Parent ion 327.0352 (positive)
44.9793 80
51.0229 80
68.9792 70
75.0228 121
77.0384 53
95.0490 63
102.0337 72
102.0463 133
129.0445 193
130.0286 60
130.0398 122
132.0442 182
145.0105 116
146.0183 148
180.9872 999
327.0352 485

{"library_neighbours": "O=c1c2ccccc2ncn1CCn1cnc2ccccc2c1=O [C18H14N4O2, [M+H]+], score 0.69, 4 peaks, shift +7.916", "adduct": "[M+H]+", "neutral_mass": "326.0281", "formula": "C17H11ClN2OS", "fragments": "180.9872 C9H6ClS+; 146.0183 C9H6S+; 145.0105 C9H5S+; 130.0286 C8H4NO+; 129.0445 C8H5N2+", "smiles": "O=c1nc(Cc2csc3ccc(Cl)cc23)[nH]c2ccccc12", "instrument": "Orbitrap ID-X, MSn scans merged into one pseudo-MS2", "collision_energy": "stepped or merged NCE 20/40/45/60"}
